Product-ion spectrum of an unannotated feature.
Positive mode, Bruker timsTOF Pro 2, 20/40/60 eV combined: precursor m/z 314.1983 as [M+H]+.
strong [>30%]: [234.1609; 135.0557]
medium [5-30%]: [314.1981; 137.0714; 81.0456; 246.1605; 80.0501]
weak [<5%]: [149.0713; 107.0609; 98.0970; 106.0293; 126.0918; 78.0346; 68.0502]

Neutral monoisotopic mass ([M+H]+): 314.1983 - 1.0073 = 313.1910 Da
Considering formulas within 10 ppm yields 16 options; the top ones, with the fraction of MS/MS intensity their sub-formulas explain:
C14H24FN5O2 -1.2 ppm, 97%
C17H23N5O +2.4 ppm, 100%
C15H28N3O2P -2.8 ppm, 97%
C16H27NO5 +6.7 ppm, 58%
C14H27N5OS -8.3 ppm, 97%
Fragment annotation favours C17H23N5O, with a +2.4 ppm error and RDBE of 9.
My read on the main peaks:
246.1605 C14H20N3O+, loss of C3H4N2
234.1609 C13H20N3O+, loss of C4H4N2
137.0714 C7H9N2O+, loss of C10H15N3
135.0557 C7H7N2O+, loss of C10H17N3
81.0456 C4H5N2+, loss of C13H19N3O
80.0501 C5H6N+, loss of C12H18N4O
Which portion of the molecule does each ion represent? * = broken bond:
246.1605 *CN(C)c1ccc(C(=O)N2CCC(C)CC2)cn1
234.1609 *N(C)c1ccc(C(=O)N2CCC(C)CC2)cn1
137.0714 *C(=O)c1ccc(N(*)C)nc1
135.0557 *C(=O)c1ccc(N(*)C)nc1
Best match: CC1CCN(C(=O)c2ccc(N(C)Cc3ncc[nH]3)nc2)CC1 [C17H23N5O]
